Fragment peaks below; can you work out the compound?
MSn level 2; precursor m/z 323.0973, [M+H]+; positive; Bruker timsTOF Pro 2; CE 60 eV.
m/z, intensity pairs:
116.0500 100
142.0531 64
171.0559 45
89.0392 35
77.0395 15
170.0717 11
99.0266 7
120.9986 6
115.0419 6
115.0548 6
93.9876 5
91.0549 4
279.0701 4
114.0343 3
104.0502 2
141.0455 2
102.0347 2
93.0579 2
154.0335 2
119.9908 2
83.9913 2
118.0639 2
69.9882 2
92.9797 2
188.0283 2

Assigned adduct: [M+H]+. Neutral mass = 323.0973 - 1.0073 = 322.0900 Da.
At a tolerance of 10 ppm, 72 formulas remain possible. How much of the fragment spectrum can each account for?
C14H15FN4O2S +0.2 ppm, 100%
C15H19N2O2PS -1.4 ppm, 100%
C17H14N4OS +3.7 ppm, 100%
Tie-break: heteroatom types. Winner C17H14N4OS (+3.7 ppm, RDBE 13); runner-up C14H15FN4O2S needs more element kinds.
Annotated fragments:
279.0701 C15H11N4S+, loss of C2H4O
171.0559 C10H7N2O+, loss of C7H8N2S
170.0717 C10H8N3+, loss of C7H7NOS
142.0531 C9H6N2+, loss of C8H9N2OS
120.9986 C6H3NS+, loss of C11H12N3O
77.0395 C6H5+, loss of C11H10N4OS; phenyl
Proposed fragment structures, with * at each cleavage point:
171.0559 *C(=O)c1ccn(-c2ccccc2)n1
142.0531 *c1ccn(-c2ccccc2)n1
120.9986 *Cc1cc(C#N)c(*)s1
77.0395 *c1ccccc1
Assigned: N-(3-cyano-5-ethylthiophen-2-yl)-1-phenyl-1H-pyrazole-3-carboxamide / C17H14N4OS / CCc1cc(C#N)c(NC(=O)c2ccn(-c3ccccc3)n2)s1
